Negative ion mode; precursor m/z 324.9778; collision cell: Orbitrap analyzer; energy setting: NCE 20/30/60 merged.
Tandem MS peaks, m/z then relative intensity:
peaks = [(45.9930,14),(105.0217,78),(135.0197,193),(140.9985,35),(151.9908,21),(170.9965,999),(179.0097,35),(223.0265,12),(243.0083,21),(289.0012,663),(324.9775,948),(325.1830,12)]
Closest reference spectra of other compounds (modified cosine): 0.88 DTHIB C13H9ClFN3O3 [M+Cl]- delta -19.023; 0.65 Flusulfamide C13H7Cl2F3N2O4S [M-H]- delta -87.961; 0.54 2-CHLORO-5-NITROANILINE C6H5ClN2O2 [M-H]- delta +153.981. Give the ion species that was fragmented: [M-H]-. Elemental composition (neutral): C13H8Cl2N2O4. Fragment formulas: 289.0012 C13H6ClN2O4-; 170.9965 C6H4ClN2O2-; 135.0197 C6H3N2O2-. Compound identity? niclosamide. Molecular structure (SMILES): O=C(Nc1ccc([N+](=O)[O-])cc1Cl)c1cc(Cl)ccc1O.
